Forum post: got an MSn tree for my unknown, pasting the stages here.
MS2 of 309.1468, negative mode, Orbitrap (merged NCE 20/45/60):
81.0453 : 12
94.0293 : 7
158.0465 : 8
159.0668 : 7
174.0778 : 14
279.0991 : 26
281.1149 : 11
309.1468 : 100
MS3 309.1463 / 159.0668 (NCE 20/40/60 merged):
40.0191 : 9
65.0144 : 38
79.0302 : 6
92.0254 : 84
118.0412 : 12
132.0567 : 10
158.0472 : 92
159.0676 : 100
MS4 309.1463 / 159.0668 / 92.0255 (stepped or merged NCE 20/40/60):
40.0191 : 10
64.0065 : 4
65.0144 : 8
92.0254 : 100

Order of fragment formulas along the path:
C16H17N6O-, minus C8H10N2O gives C8H7N4-, minus C4H5N gives C4H2N3-
- Ion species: [M-H]-
- Which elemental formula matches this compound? C16H18N6O
- SMILES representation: CCOc1ccc(CNc2cc(-n3ccnc3C)ncn2)cn1
- Identified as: N-[(6-ethoxypyridin-3-yl)methyl]-6-(2-methyl-1H-imidazol-1-yl)pyrimidin-4-amine
